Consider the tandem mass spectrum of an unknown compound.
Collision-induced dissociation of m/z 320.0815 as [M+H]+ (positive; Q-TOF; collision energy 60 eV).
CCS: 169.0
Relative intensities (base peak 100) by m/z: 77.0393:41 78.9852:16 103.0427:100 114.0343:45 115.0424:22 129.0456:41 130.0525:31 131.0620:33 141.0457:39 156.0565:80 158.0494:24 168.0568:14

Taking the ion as [M+H]+, the neutral mass is 320.0815 - 1.0073 = 319.0742 Da.
Against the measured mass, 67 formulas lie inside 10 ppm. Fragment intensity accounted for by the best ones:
C13H13N5O3S +1.0 ppm, 100%
C10H14FN5O4S -2.6 ppm, 100%
C11H15FN3O5P +2.8 ppm, 100%
C11H18N3O4PS -4.2 ppm, 100%
Result: C13H13N5O3S (+1.0 ppm, RDBE 10). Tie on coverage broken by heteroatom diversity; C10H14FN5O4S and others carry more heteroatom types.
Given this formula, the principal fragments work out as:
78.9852 CH3O2S+, loss of C12H11N5O
77.0393 C6H5+, loss of C7H9N5O3S; phenyl
Pieces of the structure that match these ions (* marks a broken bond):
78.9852 *S(C)(=O)=O
77.0393 *c1ccccc1
The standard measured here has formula C13H13N5O3S and structure CS(=O)(=O)CCn1cnc2c(nnn2-c2ccccc2)c1=O.
